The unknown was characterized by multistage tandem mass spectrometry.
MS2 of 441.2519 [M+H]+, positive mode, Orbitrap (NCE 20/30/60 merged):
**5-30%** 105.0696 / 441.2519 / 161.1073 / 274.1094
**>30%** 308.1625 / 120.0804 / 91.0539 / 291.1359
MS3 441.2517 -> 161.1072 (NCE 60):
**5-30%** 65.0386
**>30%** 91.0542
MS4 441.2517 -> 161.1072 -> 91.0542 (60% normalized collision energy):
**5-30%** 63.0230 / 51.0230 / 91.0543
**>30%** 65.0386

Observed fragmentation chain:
C25H29N8+ -(C15H16N6)-> C10H13N2+ -(C3H6N2)-> C7H7+
1. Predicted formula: C25H28N8
2. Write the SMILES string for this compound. NCc1cccc(CNc2ncnc3c(N4CCN(Cc5ccccc5)CC4)ncnc23)c1
